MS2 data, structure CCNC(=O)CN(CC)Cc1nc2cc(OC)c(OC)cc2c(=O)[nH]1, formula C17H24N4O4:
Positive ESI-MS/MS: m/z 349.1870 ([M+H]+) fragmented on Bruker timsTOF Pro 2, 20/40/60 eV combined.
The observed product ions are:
349.187 100 C17H25N4O4+
276.135 89 C14H18N3O3+
234.088 4 C11H12N3O3+
219.077 62 C11H11N2O3+
192.066 24
190.053 14
189.067 16 C10H9N2O2+
143.119 33 C7H15N2O+
